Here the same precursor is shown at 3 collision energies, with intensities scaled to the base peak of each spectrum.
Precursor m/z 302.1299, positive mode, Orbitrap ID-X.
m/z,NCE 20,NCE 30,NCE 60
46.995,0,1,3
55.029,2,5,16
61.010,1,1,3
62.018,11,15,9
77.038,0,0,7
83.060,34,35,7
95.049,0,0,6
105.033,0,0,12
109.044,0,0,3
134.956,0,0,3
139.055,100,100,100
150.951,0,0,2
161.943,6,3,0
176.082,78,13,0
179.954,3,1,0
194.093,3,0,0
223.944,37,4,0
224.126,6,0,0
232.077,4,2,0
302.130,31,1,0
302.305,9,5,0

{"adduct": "[M+H]+", "fragments": "176.082 C9H10N3O+; 139.055 C8H8FO+; 105.033 C7H5O+; 55.029 C2H3N2+", "formula": "C16H16FN3O2", "smiles": "CCc1noc(-c2cccn2Cc2ccc(OC)c(F)c2)n1", "name": "3-ETHYL-5-{1-[(3-FLUORO-4-METHOXYPHENYL)METHYL]-1H-PYRROL-2-YL}-1,2,4-OXADIAZOLE"}
